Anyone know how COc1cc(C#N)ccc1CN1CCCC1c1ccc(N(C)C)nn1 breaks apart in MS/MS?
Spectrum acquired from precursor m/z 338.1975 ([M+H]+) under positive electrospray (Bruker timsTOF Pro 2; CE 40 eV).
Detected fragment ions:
146.061;1.000 164.119;0.548 116.050;0.227 124.088;0.152 176.119;0.139 215.119;0.100 150.103;0.037 136.113;0.035 118.066;0.032 89.039;0.023 144.055;0.022 133.077;0.021
CCS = 177.8
